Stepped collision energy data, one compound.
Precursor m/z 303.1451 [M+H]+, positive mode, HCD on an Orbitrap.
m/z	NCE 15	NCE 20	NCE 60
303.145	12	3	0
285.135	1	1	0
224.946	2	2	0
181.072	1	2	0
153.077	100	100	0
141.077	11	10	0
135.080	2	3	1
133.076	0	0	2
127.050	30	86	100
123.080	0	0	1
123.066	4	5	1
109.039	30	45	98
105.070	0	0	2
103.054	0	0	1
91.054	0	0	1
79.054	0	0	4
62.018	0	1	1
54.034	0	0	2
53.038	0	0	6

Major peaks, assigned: 153.077 C6H9N4O+, 141.077 C5H9N4O+, 109.039 C5H5N2O+
Provide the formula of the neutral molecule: C15H18N4O3
Putative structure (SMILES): CCc1ccc(OCC(=O)NNC(=O)c2cc(C)[nH]n2)cc1
